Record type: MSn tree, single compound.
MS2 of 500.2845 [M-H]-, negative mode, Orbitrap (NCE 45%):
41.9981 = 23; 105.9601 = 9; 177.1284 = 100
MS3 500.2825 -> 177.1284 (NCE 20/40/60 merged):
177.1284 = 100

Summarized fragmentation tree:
C29H42NO4S- -(C17H25NO3S)-> C12H17O-
formula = C29H43NO4S
smiles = CC(C)c1cc(C(C)C)c(CC(=O)NS(=O)(=O)Oc2c(C(C)C)cccc2C(C)C)c(C(C)C)c1
name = Avasimibe
